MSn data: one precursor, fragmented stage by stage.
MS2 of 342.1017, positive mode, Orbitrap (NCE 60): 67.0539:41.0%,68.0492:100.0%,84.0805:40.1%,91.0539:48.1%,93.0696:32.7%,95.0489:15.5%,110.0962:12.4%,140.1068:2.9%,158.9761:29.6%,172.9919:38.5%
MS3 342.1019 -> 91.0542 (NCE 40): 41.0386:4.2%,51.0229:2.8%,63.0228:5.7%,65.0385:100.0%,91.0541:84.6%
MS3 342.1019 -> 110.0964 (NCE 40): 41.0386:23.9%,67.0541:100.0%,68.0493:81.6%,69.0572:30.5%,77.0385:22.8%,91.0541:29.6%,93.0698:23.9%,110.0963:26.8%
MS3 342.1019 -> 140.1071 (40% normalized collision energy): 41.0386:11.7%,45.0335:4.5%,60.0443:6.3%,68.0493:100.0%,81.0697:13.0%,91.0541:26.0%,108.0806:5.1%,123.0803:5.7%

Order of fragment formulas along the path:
C17H22Cl2NO2+ -(C10H15Cl2NO2)-> C7H7+
C17H22Cl2NO2+ -(C10H10Cl2O2)-> C7H12N+
C17H22Cl2NO2+ -(C9H8Cl2O)-> C8H14NO+
ADDUCT: [M+H]+
FORMULA: C17H21Cl2NO2
SMILES: COC1CC2CCC(C1)N2C(=O)CCc1ccc(Cl)c(Cl)c1
